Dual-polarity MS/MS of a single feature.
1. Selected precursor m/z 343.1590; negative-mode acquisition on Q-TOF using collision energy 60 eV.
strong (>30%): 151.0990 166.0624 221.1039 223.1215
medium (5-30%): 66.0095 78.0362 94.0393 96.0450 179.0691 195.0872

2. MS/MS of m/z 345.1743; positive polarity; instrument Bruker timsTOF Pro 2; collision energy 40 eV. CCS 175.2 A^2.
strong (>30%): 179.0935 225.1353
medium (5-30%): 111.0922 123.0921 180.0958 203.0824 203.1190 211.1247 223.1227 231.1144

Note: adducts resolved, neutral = 344.1663 from 343.1590 as [M-H]-, 344.1670 from 345.1743 as [M+H]+.
Give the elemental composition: C15H22F2N4O3. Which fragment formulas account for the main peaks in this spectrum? from the [M-H]- precursor, 221.1039 C10H13N4O2-, 166.0624 C7H8N3O2-, 151.0990 C7H11N4-, 96.0450 C5H6NO-, 94.0393 C4H4N3-. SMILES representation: CCOC(=O)c1nc(C2CCN(C(=O)CCC(C)(F)F)CC2)n[nH]1. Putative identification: ethyl 3-[1-(4,4-difluoropentanoyl)piperidin-4-yl]-1H-1,2,4-triazole-5-carboxylate.
